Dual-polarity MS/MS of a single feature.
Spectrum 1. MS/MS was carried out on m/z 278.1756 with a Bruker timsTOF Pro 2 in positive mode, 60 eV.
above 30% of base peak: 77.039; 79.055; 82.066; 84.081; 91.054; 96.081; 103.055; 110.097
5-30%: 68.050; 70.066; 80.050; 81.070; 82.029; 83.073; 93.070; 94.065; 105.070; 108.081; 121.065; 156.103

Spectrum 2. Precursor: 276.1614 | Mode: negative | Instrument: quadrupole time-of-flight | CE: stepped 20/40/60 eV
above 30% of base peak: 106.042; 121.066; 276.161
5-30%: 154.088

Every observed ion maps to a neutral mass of 277.1683 from 278.1756 as [M+H]+; 277.1687 from 276.1614 as [M-H]-.
formula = C16H23NO3
fragments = from the [M+H]+ precursor, 110.097 C7H12N+; 103.055 C8H7+; 96.081 C6H10N+; 82.066 C5H8N+; 77.039 C6H5+
name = 1-[2-(3-ethylphenoxy)ethyl]piperidine-3-carboxylic acid
smiles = O(CCN1CCCC(C(=O)O)C1)c1cccc(CC)c1
